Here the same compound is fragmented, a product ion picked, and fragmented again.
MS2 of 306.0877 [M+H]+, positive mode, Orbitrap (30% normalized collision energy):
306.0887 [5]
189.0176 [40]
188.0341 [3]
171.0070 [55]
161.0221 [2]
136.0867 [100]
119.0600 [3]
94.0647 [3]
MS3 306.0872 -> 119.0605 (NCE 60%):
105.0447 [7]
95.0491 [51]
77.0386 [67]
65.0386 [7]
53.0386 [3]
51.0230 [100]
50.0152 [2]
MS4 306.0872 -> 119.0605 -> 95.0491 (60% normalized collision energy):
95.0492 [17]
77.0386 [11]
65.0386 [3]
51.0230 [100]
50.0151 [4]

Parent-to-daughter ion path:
C12H13ClN7O+ -(C5H6ClN5O)-> C7H7N2+
FORMULA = C12H12ClN7O
CLASS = Diazines / Pyrazines
SMILES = NC(=NC(=O)c1nc(Cl)c(N)nc1N)Nc1ccccc1
NAME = 3,5-diamino-6-chloro-N-(N-phenylcarbamimidoyl)pyrazine-2-carboxamide
